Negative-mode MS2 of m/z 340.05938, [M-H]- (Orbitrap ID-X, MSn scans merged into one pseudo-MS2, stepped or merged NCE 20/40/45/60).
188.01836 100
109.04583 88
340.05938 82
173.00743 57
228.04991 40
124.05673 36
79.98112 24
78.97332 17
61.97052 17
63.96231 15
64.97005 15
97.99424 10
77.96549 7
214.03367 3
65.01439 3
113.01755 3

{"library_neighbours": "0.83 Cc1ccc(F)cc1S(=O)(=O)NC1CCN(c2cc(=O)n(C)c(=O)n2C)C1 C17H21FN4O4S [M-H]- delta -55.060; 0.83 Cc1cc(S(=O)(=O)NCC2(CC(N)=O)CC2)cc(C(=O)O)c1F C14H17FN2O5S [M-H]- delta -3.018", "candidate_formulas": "C15H16ClNO6 (+0.1 ppm), C14H16FN3O2S2 (-0.4 ppm), C12H18F2NO4PS (+1.3 ppm), C14H8FN7O3 (-1.8 ppm), C12H17ClFNO7 (-3.2 ppm); 50 CHNOPSFCl formulas within 5 ppm", "formula": "C14H16FN3O2S2", "fragments": "188.01836 C7H7FNO2S-, 173.00743 C7H6FO2S-, 109.04583 C7H6F-", "smiles": "Cc1cc(S(=O)(=O)NC2CCN(c3nccs3)C2)ccc1F"}
